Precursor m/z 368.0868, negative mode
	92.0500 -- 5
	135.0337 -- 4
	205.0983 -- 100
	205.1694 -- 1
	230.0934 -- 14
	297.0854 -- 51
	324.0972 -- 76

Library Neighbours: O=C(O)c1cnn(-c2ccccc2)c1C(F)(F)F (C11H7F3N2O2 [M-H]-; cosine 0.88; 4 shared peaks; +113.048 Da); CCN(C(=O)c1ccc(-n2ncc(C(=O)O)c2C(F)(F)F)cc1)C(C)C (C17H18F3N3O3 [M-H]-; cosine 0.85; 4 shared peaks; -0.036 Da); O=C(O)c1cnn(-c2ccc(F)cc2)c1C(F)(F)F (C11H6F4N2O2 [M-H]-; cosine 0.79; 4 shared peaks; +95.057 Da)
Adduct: [M-H]-
Formula: C16H14F3N3O4
Fragments: 324.0972 C15H13F3N3O2-, 230.0934 C12H12N3O2-, 92.0500 C6H6N-
Smiles: O=C(O)c1cnn(-c2ccc(C(=O)N3CCOCC3)cc2)c1C(F)(F)F
Name: 1-[4-(morpholine-4-carbonyl)phenyl]-5-(trifluoromethyl)-1H-pyrazole-4-carboxylic acid
Instrument: Bruker timsTOF Pro 2
Collision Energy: 40 eV
Ccs: 202.5
